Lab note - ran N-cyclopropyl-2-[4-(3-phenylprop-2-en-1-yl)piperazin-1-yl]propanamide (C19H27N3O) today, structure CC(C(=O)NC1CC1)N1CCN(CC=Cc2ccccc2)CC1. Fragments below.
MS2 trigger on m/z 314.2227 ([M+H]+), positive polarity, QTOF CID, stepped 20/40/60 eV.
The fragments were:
82.0653, 14 C5H8N+; 91.0544, 19 C7H7+; 114.0914, 13 C6H12NO+; 115.0544, 38 C9H7+; 117.0701, 100 C9H9+; 196.1448, 9 C10H18N3O+; 229.1701, 7 C15H21N2+; 314.2234, 22 C19H28N3O+
